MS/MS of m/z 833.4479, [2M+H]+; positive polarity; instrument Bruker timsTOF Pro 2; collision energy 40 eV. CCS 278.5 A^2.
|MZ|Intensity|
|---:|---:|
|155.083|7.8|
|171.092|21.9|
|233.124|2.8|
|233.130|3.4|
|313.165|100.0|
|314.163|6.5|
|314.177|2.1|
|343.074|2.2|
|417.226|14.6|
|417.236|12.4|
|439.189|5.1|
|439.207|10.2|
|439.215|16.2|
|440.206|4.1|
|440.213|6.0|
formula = C25H28N4O2
smiles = CC(c1ccccc1)N1CC(C(=O)N(C)Cc2cnn(Cc3ccccc3)c2)CC1=O
